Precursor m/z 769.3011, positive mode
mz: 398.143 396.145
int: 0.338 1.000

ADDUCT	[2M+Na]+
NEUTRAL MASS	373.1557
FORMULA	C20H24ClN3O2
INSTRUMENT	Bruker timsTOF Pro 2
COLLISION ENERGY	40 eV
CCS	276.3
